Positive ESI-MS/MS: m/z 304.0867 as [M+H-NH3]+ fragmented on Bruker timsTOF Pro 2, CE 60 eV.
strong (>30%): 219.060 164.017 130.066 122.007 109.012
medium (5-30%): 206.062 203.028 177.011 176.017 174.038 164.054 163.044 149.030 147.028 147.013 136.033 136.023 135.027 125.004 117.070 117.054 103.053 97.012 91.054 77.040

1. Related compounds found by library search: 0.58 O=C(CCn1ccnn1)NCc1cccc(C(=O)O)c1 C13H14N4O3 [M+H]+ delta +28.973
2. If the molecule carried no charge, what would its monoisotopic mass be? 320.1055
3. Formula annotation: C13H16N6O2S
4. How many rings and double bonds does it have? 9
5. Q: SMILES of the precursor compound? CC1CCc2c(sc(NC(=O)Cn3cnnn3)c2C(N)=O)C1
